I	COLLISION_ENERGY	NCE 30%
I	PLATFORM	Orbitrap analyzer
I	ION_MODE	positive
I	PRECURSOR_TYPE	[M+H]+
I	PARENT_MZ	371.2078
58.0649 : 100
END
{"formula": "C20H26N4O3", "precursor_ion": "C20H27N4O3+", "fragments": "58.0649 C3H8N+", "diagnostic_ions": "58.0649 = dimethyliminium", "smiles": "C(CN(C)C)C(=O)Nc1ccc(NC(=O)c2cc(C(C)C)[nH]c(=O)c2)cc1"}
